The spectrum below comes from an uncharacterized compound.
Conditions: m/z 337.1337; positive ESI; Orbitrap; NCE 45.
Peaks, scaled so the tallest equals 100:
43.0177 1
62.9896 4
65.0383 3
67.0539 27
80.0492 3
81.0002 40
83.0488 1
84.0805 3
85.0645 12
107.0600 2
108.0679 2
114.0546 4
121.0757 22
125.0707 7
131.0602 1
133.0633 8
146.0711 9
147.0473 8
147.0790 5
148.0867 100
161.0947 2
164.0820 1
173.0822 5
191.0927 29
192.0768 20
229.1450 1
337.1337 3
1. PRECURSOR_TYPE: [M+H]+
2. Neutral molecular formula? C15H20N4O3S
3. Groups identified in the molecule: amide; pyrazole; pyrimidine
4. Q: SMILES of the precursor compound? Cc1cc(C(=O)NC(C)C2(S(C)(=O)=O)CC2)n2nc(C)cc2n1
